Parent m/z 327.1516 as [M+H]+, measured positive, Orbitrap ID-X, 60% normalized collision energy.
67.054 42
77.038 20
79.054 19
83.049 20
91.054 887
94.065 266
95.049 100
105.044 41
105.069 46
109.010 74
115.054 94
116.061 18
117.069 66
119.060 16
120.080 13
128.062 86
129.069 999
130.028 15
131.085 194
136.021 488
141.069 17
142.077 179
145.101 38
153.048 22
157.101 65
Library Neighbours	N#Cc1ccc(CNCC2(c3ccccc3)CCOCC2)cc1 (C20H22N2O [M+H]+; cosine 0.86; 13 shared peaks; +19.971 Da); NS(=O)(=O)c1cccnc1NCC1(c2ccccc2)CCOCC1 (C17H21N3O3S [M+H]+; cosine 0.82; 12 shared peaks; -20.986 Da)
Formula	C19H22N2OS
Precursor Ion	C19H23N2OS+
Groups	aniline nitrogen; benzene ring
Smiles	S=C(NCC1(c2ccccc2)CCOCC1)Nc1ccccc1
